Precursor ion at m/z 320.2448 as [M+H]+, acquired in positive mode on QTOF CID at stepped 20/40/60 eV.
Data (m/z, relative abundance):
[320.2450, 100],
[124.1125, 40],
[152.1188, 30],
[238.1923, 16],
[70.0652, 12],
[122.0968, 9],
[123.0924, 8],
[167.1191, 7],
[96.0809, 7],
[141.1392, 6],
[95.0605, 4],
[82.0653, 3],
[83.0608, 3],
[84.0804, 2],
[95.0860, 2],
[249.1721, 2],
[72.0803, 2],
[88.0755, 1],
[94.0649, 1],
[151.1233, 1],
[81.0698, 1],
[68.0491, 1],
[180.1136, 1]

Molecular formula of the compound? C17H29N5O. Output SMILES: Cc1cnn(CC(C)NCC(=O)NC2CCN(C3CC3)CC2)c1.
